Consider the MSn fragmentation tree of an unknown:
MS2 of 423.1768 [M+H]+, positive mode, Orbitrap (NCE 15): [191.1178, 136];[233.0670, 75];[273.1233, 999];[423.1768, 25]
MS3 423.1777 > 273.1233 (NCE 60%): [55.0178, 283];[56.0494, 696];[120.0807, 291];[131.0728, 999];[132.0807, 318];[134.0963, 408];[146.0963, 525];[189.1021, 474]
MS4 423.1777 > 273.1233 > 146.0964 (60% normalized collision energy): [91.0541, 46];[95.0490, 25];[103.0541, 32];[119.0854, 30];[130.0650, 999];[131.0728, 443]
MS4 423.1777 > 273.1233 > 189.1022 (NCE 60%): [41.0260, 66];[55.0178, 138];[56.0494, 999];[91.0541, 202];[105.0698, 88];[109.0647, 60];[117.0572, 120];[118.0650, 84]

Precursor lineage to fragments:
C21H23N6O4+ -(C6H6N4O)-> C15H17N2O3+ -(C5H5NO3)-> C10H12N+
C21H23N6O4+ -(C6H6N4O)-> C15H17N2O3+ -(C4H4O2)-> C11H13N2O+
Question: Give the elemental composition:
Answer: C21H22N6O4
Question: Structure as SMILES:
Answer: Cc1ccc(N2CCN(C(=O)CCC(=O)Nc3ccc4[nH]c(=O)[nH]c4n3)CC2=O)cc1
